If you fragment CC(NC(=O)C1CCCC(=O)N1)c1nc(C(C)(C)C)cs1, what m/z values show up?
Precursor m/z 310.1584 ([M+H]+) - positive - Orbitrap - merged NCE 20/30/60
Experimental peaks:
55.0178=32 C3H3O+
98.0600=61 C5H8NO+
112.0215=34 C5H6NS+
138.0372=26 C7H8NS+
152.0529=101 C8H10NS+
153.0606=329 C8H11NS+
168.0841=999 C9H14NS+
310.1582=396 C15H24N3O2S+
